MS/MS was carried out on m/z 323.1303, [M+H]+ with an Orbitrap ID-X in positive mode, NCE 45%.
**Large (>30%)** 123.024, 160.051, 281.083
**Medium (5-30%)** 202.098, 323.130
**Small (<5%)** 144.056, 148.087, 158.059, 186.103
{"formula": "C18H15FN4O", "fragments": "281.083 C15H10FN4O+", "neutral_losses": "C3H6 (propene) to 281.083", "groups": "benzene ring; imidazole; aryl fluoride", "smiles": "c1(-c2nc(-c3ccc4ncn(CCC)c4c3)no2)ccccc1F", "name": "6-[5-(2-FLUOROPHENYL)-1,2,4-OXADIAZOL-3-YL]-1-PROPYL-1H-1,3-BENZODIAZOLE"}
